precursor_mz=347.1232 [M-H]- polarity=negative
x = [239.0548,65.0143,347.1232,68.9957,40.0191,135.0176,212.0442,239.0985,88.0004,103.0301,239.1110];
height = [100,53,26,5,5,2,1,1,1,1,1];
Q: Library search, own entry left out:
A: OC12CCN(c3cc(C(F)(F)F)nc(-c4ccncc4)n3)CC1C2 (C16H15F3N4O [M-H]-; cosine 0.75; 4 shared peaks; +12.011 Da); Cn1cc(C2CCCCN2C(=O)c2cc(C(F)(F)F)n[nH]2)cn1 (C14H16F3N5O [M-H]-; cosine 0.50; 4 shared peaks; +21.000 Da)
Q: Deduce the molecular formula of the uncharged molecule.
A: C16H15F3N6
Q: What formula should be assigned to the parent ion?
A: C16H14F3N6-
Q: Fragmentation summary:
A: 239.0548 C10H6F3N4-, 68.9957 CF3-
Q: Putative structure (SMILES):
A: Cc1c(CNc2cc(C(F)(F)F)nc(-c3cccnc3)n2)cnn1C
Q: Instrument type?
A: Orbitrap ID-X, MSn scans merged into one pseudo-MS2
Q: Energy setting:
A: stepped or merged NCE 20/30/40/60
